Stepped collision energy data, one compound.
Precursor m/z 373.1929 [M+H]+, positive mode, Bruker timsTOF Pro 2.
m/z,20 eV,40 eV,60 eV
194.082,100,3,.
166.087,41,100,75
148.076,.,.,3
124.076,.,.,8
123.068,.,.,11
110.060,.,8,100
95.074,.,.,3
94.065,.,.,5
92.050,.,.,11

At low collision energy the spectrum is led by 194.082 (C10H12NO3+); at high energy, 110.060 (C6H8NO+) takes over.
Q: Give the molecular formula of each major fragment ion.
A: 194.082 C10H12NO3+, 123.068 C7H9NO+, 110.060 C6H8NO+, 92.050 C6H6N+
Q: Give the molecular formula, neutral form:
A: C21H25FN2O3
Q: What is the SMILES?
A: Cc1ccn(CC(C)(O)C(=O)N2CCC(c3ccccc3F)CC2)c(=O)c1
